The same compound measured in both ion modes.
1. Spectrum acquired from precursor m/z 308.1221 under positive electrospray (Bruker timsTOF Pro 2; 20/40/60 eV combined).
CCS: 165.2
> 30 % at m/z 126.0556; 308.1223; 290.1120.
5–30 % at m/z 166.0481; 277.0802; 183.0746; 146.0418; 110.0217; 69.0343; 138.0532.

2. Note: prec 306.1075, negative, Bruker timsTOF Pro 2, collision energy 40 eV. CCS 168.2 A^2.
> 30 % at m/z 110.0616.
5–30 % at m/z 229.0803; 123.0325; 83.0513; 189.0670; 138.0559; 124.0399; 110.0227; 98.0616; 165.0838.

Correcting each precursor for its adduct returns 307.1148 from 308.1221 as [M+H]+; 307.1148 from 306.1075 as [M-H]-.
{"formula": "C12H16F3N3O3", "fragments": "from the [M-H]- precursor, 189.0670 C10H9N2O2-, 138.0559 C7H8NO2-, 123.0325 C6H5NO2-, 110.0616 C6H8NO-, 83.0513 C5H7O-", "smiles": "CNC(=O)C1(C(=O)NC2CCN(CC(F)(F)F)C2=O)CC1", "name": "N'1-methyl-N1-[2-oxo-1-(2,2,2-trifluoroethyl)pyrrolidin-3-yl]cyclopropane-1,1-dicarboxamide"}
